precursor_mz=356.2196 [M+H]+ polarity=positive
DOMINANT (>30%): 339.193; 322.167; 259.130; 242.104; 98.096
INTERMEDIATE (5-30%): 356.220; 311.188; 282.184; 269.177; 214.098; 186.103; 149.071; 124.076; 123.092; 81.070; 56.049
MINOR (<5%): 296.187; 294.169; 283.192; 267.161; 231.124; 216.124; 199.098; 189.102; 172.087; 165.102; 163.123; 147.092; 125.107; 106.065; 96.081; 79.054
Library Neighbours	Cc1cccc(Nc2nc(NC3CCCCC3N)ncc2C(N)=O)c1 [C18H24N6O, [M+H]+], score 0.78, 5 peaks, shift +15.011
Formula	C18H25N7O
Fragments	339.193 C18H23N6O+; 322.167 C18H20N5O+; 259.130 C12H15N6O+; 242.104 C12H12N5O+; 98.096 C6H12N+
Class	Carboxylic acids and derivatives / Carboxylic acid derivatives
Smiles	Cc1ccc(Nc2cc(NC3CCCCC3N)nnc2C(N)=O)nc1C
Instrument	Orbitrap ID-X
Collision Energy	45% (normalized)
